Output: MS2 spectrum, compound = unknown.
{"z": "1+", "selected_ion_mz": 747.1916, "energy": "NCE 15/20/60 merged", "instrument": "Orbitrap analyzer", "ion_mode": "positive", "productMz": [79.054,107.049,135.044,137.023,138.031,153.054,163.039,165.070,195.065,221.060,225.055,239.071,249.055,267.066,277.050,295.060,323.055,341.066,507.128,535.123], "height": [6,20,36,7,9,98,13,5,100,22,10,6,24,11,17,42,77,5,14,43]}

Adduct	[M+H]+
Formula	C38H34O16
Smiles	COC(=O)C(Cc1ccc(O)c(O)c1)OC(=O)C=Cc1ccc(O)c2c1C(C(=O)OC(Cc1ccc(O)c(O)c1)C(=O)OC)C(c1ccc(O)c(O)c1)O2
Name	Dimethyl lithospermate B
